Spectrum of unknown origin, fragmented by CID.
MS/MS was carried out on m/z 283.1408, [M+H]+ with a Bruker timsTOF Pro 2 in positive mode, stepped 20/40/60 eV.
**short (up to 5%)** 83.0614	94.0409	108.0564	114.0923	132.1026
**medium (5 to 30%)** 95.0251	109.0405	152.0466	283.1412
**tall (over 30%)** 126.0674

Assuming [M+H]+, subtracting the adduct gives 283.1408 - 1.0073 = 282.1335 Da for the neutral.
The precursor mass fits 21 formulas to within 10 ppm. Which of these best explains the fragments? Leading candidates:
C9H19FN4O5 -1.5 ppm, 100%
C12H18N4O4 +2.5 ppm, 100%
C10H23N2O5P -3.3 ppm, 100%
C10H15FN8O -6.2 ppm, 91%
C11H21F2N2O2P +9.4 ppm, 92%
Parsimony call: C12H18N4O4 (+2.5 ppm, RDBE 6) beats C9H19FN4O5, which covers the fragments equally but needs more heteroatom kinds.
My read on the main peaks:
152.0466 C6H6N3O2+, loss of C6H13NO2
126.0674 C5H8N3O+, loss of C7H11NO3
109.0405 C5H5N2O+, loss of C7H14N2O3
95.0251 C4H3N2O+, loss of C8H16N2O3
94.0409 C4H4N3+, loss of C8H15NO4
Annotation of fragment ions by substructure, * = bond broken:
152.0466 *C(=O)Nc1ccnc(OC)n1
126.0674 *Nc1ccnc(OC)n1
109.0405 *c1ccnc(OC)n1
95.0251 *Oc1nccc(*)n1
These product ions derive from C1COCCC1(O)CNC(=O)Nc1ccnc(OC)n1, molecular formula C12H18N4O4.
